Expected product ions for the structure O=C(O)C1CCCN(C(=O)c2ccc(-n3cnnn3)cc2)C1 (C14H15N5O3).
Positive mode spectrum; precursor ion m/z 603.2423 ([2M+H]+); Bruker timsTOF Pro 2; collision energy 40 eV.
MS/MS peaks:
{145.040   1.00; 130.087   0.37 C6H12NO2+; 112.077   0.12 C6H10NO+}
CCS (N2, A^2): 233.0
